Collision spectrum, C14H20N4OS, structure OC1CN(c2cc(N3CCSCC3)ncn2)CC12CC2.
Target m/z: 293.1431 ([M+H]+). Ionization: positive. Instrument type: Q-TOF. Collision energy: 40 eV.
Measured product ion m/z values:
**big peaks** 153.045 [C10H5N2+]; 197.086 [C8H13N4S+]; 201.114 [C11H13N4+]; 209.086 [C9H13N4S+]; 247.101 [C12H15N4S+]; 275.133 [C14H19N4S+]; 293.143 [C14H21N4OS+]
**mid-size peaks** 123.067 [C5H7N4+]; 135.067 [C6H7N4+]; 149.082 [C7H9N4+]; 181.056 [C7H9N4S+]; 187.100; 215.129 [C12H15N4+]; 219.071 [C10H11N4S+]; 219.125 [C11H15N4O+]; 220.085; 233.086 [C11H13N4S+]; 233.140 [C12H17N4O+]; 235.101 [C11H15N4S+]; 265.112 [C12H17N4OS+]
CCS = 173.9
